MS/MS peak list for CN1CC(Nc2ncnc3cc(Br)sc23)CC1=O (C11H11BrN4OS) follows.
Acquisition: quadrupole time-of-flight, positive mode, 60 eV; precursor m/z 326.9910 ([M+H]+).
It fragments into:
212.912 999 C6H2BrN2S+
229.939 480 C6H5BrN3S+
98.060 383 C5H8NO+
124.010 318
133.994 294 C6H2N2S+
106.982 155
96.999 101
214.928 96 C6H4BrN2S+
70.066 85 C4H8N+
213.908 68
151.023 65
148.906 58
164.027 51 C7H6N3S+
136.007 46
255.919 44
Ion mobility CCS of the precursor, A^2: 170.1
